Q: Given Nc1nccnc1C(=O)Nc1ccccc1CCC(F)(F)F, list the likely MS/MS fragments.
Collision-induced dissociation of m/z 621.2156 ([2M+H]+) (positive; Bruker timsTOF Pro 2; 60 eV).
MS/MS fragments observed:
M/Z,height,annotation
94.040,50,C4H4N3+
96.056,14,C4H6N3+
253.089,12,
311.112,100,C14H14F3N4O+
